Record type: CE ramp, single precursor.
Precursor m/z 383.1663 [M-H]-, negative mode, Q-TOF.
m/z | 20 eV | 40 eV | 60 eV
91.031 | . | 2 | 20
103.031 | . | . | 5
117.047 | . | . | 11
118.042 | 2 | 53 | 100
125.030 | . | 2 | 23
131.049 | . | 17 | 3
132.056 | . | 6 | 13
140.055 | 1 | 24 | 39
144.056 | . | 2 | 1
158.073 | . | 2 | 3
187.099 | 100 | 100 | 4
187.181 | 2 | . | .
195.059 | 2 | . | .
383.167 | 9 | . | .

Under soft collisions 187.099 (C10H11N4-) leads; under hard collisions 118.042 (C6H4N3-) leads.
Product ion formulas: 187.099 C10H11N4-, 140.055 C7H10NS-, 132.056 C7H6N3-, 125.030 C6H7NS-, 118.042 C6H4N3-, 117.047 C7H5N2-, 91.031 C5H3N2-. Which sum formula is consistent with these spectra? C19H24N6OS. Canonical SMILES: CC(C)(C)c1csc(CNC(=O)N2CCN(c3ccc(C#N)cn3)CC2)n1.
